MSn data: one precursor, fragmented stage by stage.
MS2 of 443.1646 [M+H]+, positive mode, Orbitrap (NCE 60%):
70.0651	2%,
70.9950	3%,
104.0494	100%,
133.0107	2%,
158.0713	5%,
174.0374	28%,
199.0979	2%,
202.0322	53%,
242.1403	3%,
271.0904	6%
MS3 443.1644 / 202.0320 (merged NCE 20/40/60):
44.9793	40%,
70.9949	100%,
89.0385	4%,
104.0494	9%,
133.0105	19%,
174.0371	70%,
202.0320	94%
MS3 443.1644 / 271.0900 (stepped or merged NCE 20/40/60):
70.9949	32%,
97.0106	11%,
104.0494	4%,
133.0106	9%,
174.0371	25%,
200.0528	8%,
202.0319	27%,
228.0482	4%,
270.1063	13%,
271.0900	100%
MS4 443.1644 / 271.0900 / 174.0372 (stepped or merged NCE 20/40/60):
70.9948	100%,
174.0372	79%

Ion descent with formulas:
C24H23N6OS+, minus C13H15N5 gives C11H8NOS+
C24H23N6OS+, minus C9H8N4 gives C15H15N2OS+, minus C5H7NO gives C10H8NS+
Q: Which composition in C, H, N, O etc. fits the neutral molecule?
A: C24H22N6OS
Q: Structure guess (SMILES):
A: s1c(-c2ccccc2)nc(C)c1C(=O)N1CCN(c2ccc(-c3ccncc3)nn2)CC1
